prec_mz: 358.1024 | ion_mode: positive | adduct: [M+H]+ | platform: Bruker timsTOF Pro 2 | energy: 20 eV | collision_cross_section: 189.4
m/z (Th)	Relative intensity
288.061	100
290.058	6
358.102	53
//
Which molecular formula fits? C18H16FN3O2S. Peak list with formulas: 288.061 C14H11FN3OS+. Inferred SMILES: CCCC(=O)Nc1nc2ccc(NC(=O)c3ccccc3F)cc2s1.
